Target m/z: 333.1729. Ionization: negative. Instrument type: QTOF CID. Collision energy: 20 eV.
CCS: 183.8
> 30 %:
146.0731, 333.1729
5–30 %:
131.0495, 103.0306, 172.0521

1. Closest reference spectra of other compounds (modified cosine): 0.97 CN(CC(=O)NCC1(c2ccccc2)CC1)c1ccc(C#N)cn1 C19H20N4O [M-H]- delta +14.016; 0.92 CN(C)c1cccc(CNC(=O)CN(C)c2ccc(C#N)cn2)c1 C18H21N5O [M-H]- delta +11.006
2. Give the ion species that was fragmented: [M-H]-
3. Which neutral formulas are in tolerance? C20H22N4O (+2.4 ppm), C12H26F4N4S (-3.8 ppm), C12H26N6O3S (+4.4 ppm); 31 CHNOPSFCl formulas within 10 ppm
4. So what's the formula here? C20H22N4O
5. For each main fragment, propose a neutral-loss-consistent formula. 172.0521 C9H6N3O-; 146.0731 C8H8N3-; 131.0495 C9H7O-; 103.0306 C6H3N2-
6. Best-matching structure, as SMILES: CN(CC(=O)NCC1(c2ccccc2)CCC1)c1ccc(C#N)cn1
7. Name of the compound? 2-[(5-cyanopyridin-2-yl)(methyl)amino]-N-[(1-phenylcyclobutyl)methyl]acetamide
